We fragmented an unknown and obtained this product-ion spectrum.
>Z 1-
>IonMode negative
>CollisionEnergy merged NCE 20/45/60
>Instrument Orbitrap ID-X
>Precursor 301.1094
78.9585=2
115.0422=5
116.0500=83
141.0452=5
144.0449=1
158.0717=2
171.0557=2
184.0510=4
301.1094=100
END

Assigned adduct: [M-H]-. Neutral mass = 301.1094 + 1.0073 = 302.1167 Da.
23 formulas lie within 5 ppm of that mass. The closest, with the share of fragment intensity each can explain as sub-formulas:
C18H14N4O -0.3 ppm, 98%
C8H12F2N10O +1.0 ppm, 98%
C10H16ClFN8 -1.2 ppm, 94%
C15H15FN4O2 -4.1 ppm, 98%
Tied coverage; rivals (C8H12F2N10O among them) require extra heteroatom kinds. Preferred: C18H14N4O, -0.3 ppm, RDBE 14.
Reading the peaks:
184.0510 C10H6N3O-, loss of C8H7N
141.0452 C9H5N2-, loss of C9H8N2O
116.0500 C8H6N-, loss of C10H7N3O
115.0422 C8H5N-, loss of C10H8N3O
Observed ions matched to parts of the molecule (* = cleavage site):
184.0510 *C(=O)Nc1cn[nH]c1-c1ccccc1
141.0452 *c1cn[nH]c1-c1ccccc1
116.0500 *c1ccc2[nH]ccc2c1
115.0422 *c1ccc2[nH]ccc2c1
Assigned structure O=C(Nc1cn[nH]c1-c1ccccc1)c1ccc2[nH]ccc2c1; molecular formula C18H14N4O.
